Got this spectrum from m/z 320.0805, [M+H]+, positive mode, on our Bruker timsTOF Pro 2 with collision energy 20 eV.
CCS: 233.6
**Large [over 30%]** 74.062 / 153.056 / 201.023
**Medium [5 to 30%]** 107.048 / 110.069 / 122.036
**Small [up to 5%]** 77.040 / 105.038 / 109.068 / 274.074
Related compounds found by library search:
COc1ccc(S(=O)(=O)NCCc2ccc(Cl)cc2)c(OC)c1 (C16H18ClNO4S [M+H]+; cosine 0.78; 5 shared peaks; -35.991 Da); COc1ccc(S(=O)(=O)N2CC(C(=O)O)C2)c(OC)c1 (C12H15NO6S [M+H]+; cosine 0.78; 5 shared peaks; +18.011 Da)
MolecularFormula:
C12H17NO7S
Formula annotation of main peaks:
274.074 C11H16NO5S+; 201.023 C8H9O4S+; 122.036 C7H6O2+; 107.048 C7H7O+; 74.062 C3H8NO+
Hallmark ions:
77.040 = phenyl
Number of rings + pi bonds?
5
Predicted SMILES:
COCC(NS(=O)(=O)c1ccc(OC)cc1OC)C(=O)O
What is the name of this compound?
2-(2,4-dimethoxybenzenesulfonamido)-3-methoxypropanoic acid
